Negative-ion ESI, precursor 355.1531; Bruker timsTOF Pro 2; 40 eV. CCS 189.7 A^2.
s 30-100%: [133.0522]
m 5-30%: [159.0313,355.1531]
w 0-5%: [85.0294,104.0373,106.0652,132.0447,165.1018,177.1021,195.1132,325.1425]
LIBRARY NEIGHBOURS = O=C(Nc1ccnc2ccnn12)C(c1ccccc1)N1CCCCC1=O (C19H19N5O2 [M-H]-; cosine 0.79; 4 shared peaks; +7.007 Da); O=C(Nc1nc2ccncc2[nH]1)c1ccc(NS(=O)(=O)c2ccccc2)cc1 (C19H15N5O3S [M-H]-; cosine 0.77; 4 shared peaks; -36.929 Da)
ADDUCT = [M-H]-
FORMULA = C17H20N6O3
FRAGMENTS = 159.0313 C7H3N4O-, 133.0522 C6H5N4-
SMILES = COCCn1cc(C2OCCC2C(=O)Nc2ccc3nncn3c2)cn1
